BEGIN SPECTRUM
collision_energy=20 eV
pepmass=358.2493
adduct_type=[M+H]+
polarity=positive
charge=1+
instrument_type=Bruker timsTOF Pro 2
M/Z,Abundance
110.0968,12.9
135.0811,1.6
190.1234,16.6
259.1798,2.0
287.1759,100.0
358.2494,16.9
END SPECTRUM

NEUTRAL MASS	357.2416
CANDIDATE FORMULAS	C14H31N9S (-0.8 ppm), C21H31N3O2 (+1.1 ppm), C18H32FN3O3 (-2.1 ppm), C20H36ClNO2 (-4.0 ppm); 22 CHNOPSFCl formulas within 10 ppm
FORMULA	C21H31N3O2
PRECURSOR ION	C21H32N3O2+
FRAGMENTS	287.1759 C17H23N2O2+; 190.1234 C12H16NO+; 110.0968 C7H12N+
NEUTRAL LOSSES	C4H9N (pyrrolidine) to 287.1759
RDBE	8
GROUPS	amide; methoxy; tertiary amine; benzene ring; pyrrolidine
SMILES	COc1ccc(C(CNC(=O)C2CCCN2C2CC2)N2CCCC2)cc1
